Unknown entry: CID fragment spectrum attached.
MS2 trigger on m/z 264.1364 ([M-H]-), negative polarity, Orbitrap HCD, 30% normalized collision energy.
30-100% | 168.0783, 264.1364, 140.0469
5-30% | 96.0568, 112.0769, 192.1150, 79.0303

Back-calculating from [M-H]-, 264.1364 + 1.0073 yields a neutral mass of 265.1437 Da.
My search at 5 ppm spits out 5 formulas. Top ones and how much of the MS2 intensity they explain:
C10H20FN3O4 -0.4 ppm, 29%
C11H24NO4P -2.3 ppm, 17%
C12H24ClNO3 -3.0 ppm, 10%
C13H19N3O3 +3.9 ppm, 100%
C11H21F2N3S +4.7 ppm, 63%
For C13H19N3O3, m/z 112.0769 corresponds to C6H10NO-; C11H21F2N3S offers no such fragment.
Consensus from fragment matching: C13H19N3O3 (+3.9 ppm error, RDBE 6).
Which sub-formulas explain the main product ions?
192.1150 C10H14N3O-, loss of C3H4O2
168.0783 C7H10N3O2-, loss of C6H8O
140.0469 C5H6N3O2-, loss of C8H12O
112.0769 C6H10NO-, loss of C7H8N2O2
96.0568 C4H6N3-, loss of C9H12O3
We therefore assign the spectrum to CCOC(=O)c1[nH]nc(NC(=O)C(C)C2CC2)c1C, a compound of formula C13H19N3O3.
